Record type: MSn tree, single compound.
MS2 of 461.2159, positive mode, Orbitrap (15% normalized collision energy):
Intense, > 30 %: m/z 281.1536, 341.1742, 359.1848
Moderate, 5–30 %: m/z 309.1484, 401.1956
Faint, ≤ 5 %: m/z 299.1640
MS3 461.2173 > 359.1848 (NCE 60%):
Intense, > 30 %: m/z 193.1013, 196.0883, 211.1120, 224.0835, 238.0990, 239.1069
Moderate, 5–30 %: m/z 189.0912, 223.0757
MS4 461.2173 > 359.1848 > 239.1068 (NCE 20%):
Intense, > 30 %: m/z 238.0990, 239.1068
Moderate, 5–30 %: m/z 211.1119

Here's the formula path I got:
C25H33O8+ -(C4H6O3)-> C21H27O5+ -(C5H12O3)-> C16H15O2+
Q: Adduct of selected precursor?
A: [M+H]+
Q: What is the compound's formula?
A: C25H32O8
Q: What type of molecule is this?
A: Prenol lipids / Diterpenoids
Q: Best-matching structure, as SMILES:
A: COC(=O)C1(C)CCC(OC(C)=O)C2(C)c3c(O)cc(C(C)C)cc3C(=O)C(OC(C)=O)C12
